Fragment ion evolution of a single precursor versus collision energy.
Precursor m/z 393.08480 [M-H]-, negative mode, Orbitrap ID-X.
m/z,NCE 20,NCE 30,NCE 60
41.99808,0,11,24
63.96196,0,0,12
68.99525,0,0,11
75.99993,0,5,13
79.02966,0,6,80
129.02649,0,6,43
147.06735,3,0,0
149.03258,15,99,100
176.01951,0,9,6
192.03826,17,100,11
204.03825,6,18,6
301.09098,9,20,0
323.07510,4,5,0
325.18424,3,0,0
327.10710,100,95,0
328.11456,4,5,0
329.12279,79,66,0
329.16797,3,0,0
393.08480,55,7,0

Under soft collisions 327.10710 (C14H14F3N4O2-) leads; under hard collisions 149.03258 (C5H4F3N2-) leads.
Fragments: 329.12279 C14H16F3N4O2-, 327.10710 C14H14F3N4O2-, 301.09098 C12H12F3N4O2-, 192.03826 C9H4F2N3-, 149.03258 C5H4F3N2-, 129.02649 C5H3F2N2-, 79.02966 C4H3N2-, 68.99525 CF3-
Formula: C14H17F3N4O4S
Smiles: CNC(=O)C1CCS(=O)(=O)C12CN(C(=O)c1n[nH]c(C(F)(F)F)c1C)C2
